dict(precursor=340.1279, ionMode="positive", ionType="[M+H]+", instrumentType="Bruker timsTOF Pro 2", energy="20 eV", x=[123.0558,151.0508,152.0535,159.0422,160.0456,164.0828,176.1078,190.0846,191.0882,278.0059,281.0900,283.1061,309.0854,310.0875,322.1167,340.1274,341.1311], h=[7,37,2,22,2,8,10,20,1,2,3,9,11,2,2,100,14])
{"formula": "C16H16F3N3O2", "rdbe": "9", "smiles": "Cc1nc(C(=O)N(C)Cc2ccc(C(F)(F)F)cc2)c(=O)[nH]c1C"}
